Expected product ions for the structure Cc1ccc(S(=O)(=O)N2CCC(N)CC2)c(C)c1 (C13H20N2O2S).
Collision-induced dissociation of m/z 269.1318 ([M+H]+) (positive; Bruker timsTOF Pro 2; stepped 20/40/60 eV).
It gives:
105.0702	999
252.1058	416
169.0323	367
198.0588	348
77.0389	284
79.0545	244
103.0546	184
269.1326	147
82.0654	72
171.0280	23
CCS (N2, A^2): 162.6
